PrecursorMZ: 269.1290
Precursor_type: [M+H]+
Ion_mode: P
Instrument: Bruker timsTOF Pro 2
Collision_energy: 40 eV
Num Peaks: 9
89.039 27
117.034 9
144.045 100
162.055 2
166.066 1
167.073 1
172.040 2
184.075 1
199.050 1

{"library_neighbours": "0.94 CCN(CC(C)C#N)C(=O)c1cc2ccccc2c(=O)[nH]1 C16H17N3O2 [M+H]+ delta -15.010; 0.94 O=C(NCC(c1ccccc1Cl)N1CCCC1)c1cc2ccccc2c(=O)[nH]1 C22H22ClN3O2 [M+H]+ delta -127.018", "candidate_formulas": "C11H19F3N2S (-1.4 ppm), C16H16N2O2 (+2.0 ppm), C13H17FN2O3 (-2.2 ppm), C10H18F2N2O4 (-6.5 ppm), C9H13FN8O (+7.8 ppm); 19 CHNOPSFCl formulas within 10 ppm", "formula": "C16H16N2O2", "fragments": "144.045 C9H6NO+", "smiles": "C(C=C)N(CC=C)C(=O)c1cc2ccccc2c(=O)[nH]1"}
